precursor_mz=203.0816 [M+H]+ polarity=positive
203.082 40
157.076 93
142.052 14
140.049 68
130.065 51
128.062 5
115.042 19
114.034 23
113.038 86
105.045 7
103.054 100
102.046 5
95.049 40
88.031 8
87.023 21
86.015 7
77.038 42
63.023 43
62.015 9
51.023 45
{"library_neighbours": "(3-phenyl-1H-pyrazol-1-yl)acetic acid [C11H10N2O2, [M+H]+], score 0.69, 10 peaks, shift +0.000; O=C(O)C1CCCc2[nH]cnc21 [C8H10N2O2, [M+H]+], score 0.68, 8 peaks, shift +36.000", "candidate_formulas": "C11H10N2O2 (+0.5 ppm), C8H14ClF3 (+3.5 ppm), C6H13F3N2S (-4.1 ppm), C6H11ClN6 (+4.7 ppm)", "formula": "C11H10N2O2", "diagnostic_ions": "77.038 = phenyl", "groups": "carboxylic acid; benzene ring; pyrazole", "smiles": "O=C(O)Cc1cn[nH]c1-c1ccccc1", "instrument": "Orbitrap ID-X, MSn scans merged into one pseudo-MS2", "collision_energy": "NCE 20/30/40/45/60 merged"}
